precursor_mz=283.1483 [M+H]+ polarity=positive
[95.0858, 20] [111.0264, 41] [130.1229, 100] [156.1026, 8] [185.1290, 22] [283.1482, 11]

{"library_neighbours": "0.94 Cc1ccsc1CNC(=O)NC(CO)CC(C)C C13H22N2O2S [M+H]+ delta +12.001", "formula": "C14H22N2O2S", "precursor_ion": "C14H23N2O2S+", "groups": "alcohol, urea, thiophene", "smiles": "Cc1ccsc1CNC(=O)NC1CCCCC1CO", "name": "1-[2-(hydroxymethyl)cyclohexyl]-3-[(3-methylthiophen-2-yl)methyl]urea", "instrument": "Bruker timsTOF Pro 2", "collision_energy": "20 eV", "ccs": "164.7"}
